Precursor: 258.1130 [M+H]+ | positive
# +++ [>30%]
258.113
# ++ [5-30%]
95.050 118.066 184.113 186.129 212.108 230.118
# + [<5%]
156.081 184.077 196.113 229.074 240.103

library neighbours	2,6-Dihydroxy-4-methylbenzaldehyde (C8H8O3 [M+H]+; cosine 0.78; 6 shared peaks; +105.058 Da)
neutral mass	257.1052
formula	C15H15NO3
smiles	O=C(O)C1CN(C(=O)C2CC23CC3)c2ccccc21
name	1-{spiro[2.2]pentane-1-carbonyl}-2,3-dihydro-1H-indole-3-carboxylic acid
instrument	Bruker timsTOF Pro 2
collision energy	20 eV
ccs	155.3
